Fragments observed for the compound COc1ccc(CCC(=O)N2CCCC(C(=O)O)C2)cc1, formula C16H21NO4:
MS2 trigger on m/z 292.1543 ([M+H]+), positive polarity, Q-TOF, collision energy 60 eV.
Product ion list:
productMz = np.array([77.0391, 78.0467, 84.0817, 91.0545, 106.0417, 112.0761, 121.0650])
abundance = np.array([14, 13, 19, 16, 4, 3, 100])
ion = ["C6H5+", "C6H6+", "C5H10N+", "C7H7+", "C7H6O+", "C6H10NO+", "C8H9O+"]
